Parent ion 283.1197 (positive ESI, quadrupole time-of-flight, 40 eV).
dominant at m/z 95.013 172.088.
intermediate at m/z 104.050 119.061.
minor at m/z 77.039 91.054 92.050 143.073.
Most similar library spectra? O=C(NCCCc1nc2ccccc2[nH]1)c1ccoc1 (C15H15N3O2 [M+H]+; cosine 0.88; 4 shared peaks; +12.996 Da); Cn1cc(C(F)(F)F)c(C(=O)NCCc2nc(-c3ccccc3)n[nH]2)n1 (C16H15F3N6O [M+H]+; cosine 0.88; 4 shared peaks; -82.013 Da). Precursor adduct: [M+H]+. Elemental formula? C15H14N4O2. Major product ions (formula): 172.088 C10H10N3+, 95.013 C5H3O2+. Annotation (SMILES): O=C(NCCc1nc(-c2ccccc2)n[nH]1)c1ccco1. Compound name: N-[2-(3-phenyl-1H-1,2,4-triazol-5-yl)ethyl]furan-2-carboxamide.
